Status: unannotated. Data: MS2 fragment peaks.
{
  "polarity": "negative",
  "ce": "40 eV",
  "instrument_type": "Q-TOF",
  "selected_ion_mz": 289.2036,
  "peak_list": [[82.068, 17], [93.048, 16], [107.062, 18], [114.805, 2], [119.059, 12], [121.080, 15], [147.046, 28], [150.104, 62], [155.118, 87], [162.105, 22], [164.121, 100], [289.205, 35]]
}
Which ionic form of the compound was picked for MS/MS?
[M-H]-
What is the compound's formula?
C16H26N4O
Assigned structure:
O=C(CN1CCCCC1c1ncc[nH]1)NC1CCCCC1
